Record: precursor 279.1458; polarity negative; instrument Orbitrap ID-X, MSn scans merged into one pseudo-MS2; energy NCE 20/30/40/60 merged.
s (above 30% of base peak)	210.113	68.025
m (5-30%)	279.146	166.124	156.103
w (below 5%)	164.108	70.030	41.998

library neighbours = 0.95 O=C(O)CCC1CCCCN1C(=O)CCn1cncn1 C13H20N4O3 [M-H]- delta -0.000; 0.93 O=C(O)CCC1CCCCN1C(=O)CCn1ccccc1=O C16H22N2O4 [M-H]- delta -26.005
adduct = [M-H]-
candidate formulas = C13H28O2S2 (0.0 ppm), C8H21ClN8O (+1.4 ppm), C13H20N4O3 (-1.7 ppm), C12H24O7 (+3.1 ppm); 6 CHNOPSFCl formulas within 5 ppm
formula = C13H20N4O3
fragments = 210.113 C11H16NO3-; 166.124 C10H16NO-; 164.108 C10H14NO-; 156.103 C8H14NO2-; 70.030 C3H4NO-; 68.025 C2H2N3-
smiles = O=C(O)CCC1CCCN(C(=O)CCn2cncn2)C1
